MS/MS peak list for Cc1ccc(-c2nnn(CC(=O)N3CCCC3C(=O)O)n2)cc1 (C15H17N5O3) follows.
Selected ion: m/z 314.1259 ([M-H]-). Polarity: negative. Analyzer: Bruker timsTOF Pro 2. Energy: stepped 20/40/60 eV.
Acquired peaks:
strong (>30%): 131.0617 159.0674
medium (5-30%): 103.0550 114.0566 314.1257
weak (<5%): 199.0618
